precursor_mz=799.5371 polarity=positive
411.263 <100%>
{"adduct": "[2M+Na]+", "formula": "C23H36N2O3", "precursor_ion": "C46H72N4NaO6+", "instrument": "Bruker timsTOF Pro 2", "collision_energy": "40 eV", "ccs": "291.8"}
